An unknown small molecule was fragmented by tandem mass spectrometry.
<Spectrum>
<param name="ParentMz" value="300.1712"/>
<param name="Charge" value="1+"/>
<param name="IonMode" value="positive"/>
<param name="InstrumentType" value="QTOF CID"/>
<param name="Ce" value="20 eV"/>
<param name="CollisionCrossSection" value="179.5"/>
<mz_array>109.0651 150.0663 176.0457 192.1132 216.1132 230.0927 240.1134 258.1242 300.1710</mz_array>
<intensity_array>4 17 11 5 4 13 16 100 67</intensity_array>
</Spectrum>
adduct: [M+H]+
neutral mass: 299.1634
fragments: 258.1242 C14H16N3O2+, 240.1134 C14H14N3O+, 230.0927 C12H12N3O2+, 216.1132 C12H14N3O+, 192.1132 C10H14N3O+, 176.0457 C8H6N3O2+, 150.0663 C7H8N3O+, 109.0651 C7H9O+
formula: C17H21N3O2
groups: amide, furan, pyrazole
smiles: CC(C)n1nc(-c2ccco2)cc1NC(=O)C1CC12CCC2
